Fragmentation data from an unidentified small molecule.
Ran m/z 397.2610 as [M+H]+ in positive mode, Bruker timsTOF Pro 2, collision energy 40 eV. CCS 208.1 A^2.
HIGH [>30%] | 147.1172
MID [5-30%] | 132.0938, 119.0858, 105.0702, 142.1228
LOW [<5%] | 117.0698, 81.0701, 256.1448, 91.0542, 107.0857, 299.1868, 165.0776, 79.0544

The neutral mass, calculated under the [M+H]+ assumption, is 397.2610 - 1.0073 = 396.2537 Da.
Of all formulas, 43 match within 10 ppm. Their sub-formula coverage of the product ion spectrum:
C20H33FN4O3 +0.1 ppm, 96%
C23H32N4O2 +3.0 ppm, 100%
C16H29FN10O +6.9 ppm, 97%
Formula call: C23H32N4O2 | +3.0 ppm | RDBE 10
Fragment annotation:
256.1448 C15H18N3O+, loss of C8H15NO
147.1172 C11H15+, loss of C12H18N4O2
142.1228 C8H16NO+, loss of C15H17N3O
132.0938 C10H12+, loss of C13H21N4O2
119.0858 C9H11+, loss of C14H22N4O2
117.0698 C9H9+, loss of C14H24N4O2
105.0702 C8H9+, loss of C15H24N4O2
81.0701 C6H9+, loss of C17H24N4O2
Explained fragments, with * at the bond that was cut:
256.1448 *C(=O)Nc1ccnn1Cc1ccc(C(C)(C)C)cc1
147.1172 *Cc1ccc(C(C)(C)C)cc1
142.1228 *N1CCOCC2(CCC2)C1
132.0938 *c1ccc(C(C)(C)C)cc1
Note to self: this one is CC(C)(C)c1ccc(Cn2nccc2NC(=O)N2CCOCC3(CCC3)C2)cc1, C23H32N4O2.
